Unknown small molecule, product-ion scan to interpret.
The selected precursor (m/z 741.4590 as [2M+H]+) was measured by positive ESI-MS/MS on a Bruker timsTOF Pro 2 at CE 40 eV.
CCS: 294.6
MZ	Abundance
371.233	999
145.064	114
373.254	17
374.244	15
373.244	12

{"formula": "C22H30N2O3", "smiles": "CC1CN(C(=O)C2CCN(C(=O)c3ccc4c(c3)CCC4)CC2)CC(C)O1", "name": "4-[1-(2,3-dihydro-1H-indene-5-carbonyl)piperidine-4-carbonyl]-2,6-dimethylmorpholine"}
